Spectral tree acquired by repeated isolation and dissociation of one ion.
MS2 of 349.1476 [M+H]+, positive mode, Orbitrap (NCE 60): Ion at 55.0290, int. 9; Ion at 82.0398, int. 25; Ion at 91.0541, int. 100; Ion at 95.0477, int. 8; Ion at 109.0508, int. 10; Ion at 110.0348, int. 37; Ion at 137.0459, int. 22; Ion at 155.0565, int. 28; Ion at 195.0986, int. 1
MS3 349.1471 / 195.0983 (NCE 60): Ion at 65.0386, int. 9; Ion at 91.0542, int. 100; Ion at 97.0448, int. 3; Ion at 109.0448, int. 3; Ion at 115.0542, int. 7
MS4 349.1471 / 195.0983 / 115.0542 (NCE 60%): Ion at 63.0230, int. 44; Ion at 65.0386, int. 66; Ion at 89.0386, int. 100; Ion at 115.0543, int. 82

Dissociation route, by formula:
C17H19F2N4O2+, minus C5H6N4O2 gives C12H13F2+, minus C3H6F2 gives C9H7+
What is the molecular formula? C17H18F2N4O2. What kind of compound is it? Pyrimidines and pyrimidine derivatives. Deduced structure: O=C(NO)c1cnc(NC2(c3ccccc3)CCC(F)(F)CC2)nc1.
